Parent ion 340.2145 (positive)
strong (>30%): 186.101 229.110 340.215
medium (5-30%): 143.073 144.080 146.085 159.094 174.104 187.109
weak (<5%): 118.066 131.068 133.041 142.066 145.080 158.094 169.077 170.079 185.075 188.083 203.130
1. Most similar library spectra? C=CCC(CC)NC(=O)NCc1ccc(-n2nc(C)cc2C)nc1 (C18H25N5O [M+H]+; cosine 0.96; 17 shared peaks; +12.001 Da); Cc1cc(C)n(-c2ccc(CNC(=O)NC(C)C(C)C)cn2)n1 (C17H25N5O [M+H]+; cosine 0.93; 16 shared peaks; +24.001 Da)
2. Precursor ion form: [M+H]+
3. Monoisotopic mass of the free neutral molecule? 339.2059
4. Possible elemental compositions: C19H25N5O (+3.9 ppm), C16H29N5OS (-6.1 ppm), C16H35ClNO2P (-6.4 ppm), C17H35Cl2NO (-6.9 ppm); 20 CHNOPSFCl formulas within 10 ppm
5. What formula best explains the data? C19H25N5O
6. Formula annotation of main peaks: 229.110 C12H13N4O+; 203.130 C11H15N4+; 174.104 C10H12N3+
7. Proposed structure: N(Cc1ccc(-n2nc(C)cc2C)nc1)C(=O)NCC1CC=CCC1
8. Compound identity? 1-[(cyclohex-3-en-1-yl)methyl]-3-{[6-(3,5-dimethyl-1H-pyrazol-1-yl)pyridin-3-yl]methyl}urea
9. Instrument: Bruker timsTOF Pro 2
10. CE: stepped 20/40/60 eV
11. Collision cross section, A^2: 193.5
